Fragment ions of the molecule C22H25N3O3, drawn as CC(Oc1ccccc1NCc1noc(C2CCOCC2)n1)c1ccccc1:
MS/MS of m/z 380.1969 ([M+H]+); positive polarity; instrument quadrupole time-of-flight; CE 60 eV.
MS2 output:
Tall (30-100%): 79.0564 [C6H7+]	103.0554 [C8H7+]	105.0715 [C8H9+]	121.0653 [C8H9O+]	122.0624 [C7H8NO+]	164.0837 [C8H10N3O+]	166.0717	182.0956	183.1047 [C13H13N+]	194.0957	198.1292 [C14H16N+]	209.1053	239.1218. Medium (5-30%): 165.0712 [C13H9+]	167.0834 [C8H11N2O2+]	184.0905.
Collision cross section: 275.0
